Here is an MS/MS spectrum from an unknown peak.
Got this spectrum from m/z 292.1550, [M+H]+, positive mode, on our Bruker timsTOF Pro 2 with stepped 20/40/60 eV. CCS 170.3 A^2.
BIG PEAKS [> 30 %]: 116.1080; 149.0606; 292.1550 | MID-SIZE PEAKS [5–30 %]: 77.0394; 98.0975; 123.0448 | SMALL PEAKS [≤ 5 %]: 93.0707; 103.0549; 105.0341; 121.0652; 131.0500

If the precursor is [M+H]+, then M = 292.1550 - 1.0073 = 291.1477 Da.
Formula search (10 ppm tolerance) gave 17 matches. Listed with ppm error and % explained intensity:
C9H21N7O2S -0.1 ppm, 51%
C16H21NO4 +2.3 ppm, 100%
C10H22N5O3P +5.8 ppm, 51%
C14H18FN5O -6.2 ppm, 92%
C7H20F3N7S +8.3 ppm, 58%
The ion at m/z 123.0448 discriminates the candidates: C16H21NO4 gives C7H7O2+, while C14H18FN5O offers no subformula.
Fragments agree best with C16H21NO4, which has 7 rings plus double bonds and a +2.3 ppm error.
What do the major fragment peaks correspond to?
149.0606 C9H9O2+, loss of C7H13NO2
123.0448 C7H7O2+, loss of C9H15NO2
116.1080 C6H14NO+, loss of C10H8O3
98.0975 C6H12N+, loss of C10H10O4
77.0394 C6H5+, loss of C10H17NO4; phenyl
Cleavage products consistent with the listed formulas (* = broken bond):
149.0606 *Cc1ccc2c(c1)OCCO2
116.1080 *N1CCC(CO)CC1
98.0975 *CC1CCN(*)CC1
We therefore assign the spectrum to O=C(Cc1ccc2c(c1)OCCO2)N1CCC(CO)CC1, a compound of formula C16H21NO4.
